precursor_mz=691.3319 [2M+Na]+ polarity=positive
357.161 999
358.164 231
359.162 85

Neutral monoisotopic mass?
334.1715
So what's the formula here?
C18H26N2O2S
MS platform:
Bruker timsTOF Pro 2
Collision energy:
20/40/60 eV combined
CCS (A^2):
253.6
